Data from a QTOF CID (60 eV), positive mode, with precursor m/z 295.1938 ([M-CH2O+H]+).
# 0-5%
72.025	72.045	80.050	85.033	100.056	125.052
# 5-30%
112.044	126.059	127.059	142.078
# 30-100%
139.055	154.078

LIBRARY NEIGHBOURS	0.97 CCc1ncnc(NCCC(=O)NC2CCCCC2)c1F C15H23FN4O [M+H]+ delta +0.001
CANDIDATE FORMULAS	C15H32O5S (+0.1 ppm), C17H29N2O2P (+1.3 ppm), C14H30FN2O3P (-2.2 ppm), C16H25FN4O2 (+2.9 ppm), C17H34Cl2O (-4.9 ppm); 23 CHNOPSFCl formulas within 10 ppm
FORMULA	C16H25FN4O2
FRAGMENTS	154.078 C7H9FN3+, 126.059 C6H7FN2+, 112.044 C5H5FN2+
SMILES	CCn1cc(CCN2CC(F)CC2C(=O)N2CCOCC2)cn1
NAME	4-[(2S,4R)-1-[2-(1-ethyl-1H-pyrazol-4-yl)ethyl]-4-fluoropyrrolidine-2-carbonyl]morpholine
